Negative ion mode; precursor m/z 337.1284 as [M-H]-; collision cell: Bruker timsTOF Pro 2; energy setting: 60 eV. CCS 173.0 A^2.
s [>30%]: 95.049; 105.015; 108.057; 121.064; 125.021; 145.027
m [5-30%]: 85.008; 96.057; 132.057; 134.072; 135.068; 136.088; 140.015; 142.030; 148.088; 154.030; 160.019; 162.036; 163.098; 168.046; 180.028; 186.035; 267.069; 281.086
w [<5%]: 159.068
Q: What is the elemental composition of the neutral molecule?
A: C16H17F3N4O
Q: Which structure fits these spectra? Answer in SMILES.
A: Cc1nc(C2CCCN(C(=O)c3ccc(F)c(C(F)F)c3)C2)n[nH]1
